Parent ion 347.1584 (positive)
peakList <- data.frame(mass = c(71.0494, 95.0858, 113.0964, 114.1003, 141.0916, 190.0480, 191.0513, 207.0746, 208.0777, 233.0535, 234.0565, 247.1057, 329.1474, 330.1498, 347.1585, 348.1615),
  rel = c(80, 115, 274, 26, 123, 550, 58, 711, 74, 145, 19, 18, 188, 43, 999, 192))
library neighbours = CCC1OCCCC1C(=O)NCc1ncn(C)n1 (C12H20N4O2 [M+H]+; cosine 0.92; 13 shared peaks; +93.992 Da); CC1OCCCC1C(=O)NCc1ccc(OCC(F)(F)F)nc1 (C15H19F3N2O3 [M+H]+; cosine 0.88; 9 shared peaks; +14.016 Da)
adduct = [M+H]+
neutral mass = 346.1504
candidate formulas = C16H21F3N2O3 (+2.0 ppm), C12H20F2N8S (+3.3 ppm), C17H28FO2PS (-5.9 ppm), C9H24F2N8S2 (-6.4 ppm); 67 CHNOPSFCl formulas within 10 ppm
formula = C16H21F3N2O3
smiles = CCC1OCCCC1C(=O)NCc1cccnc1OCC(F)(F)F
instrument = Bruker timsTOF Pro 2
collision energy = 20 eV
ccs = 172.7
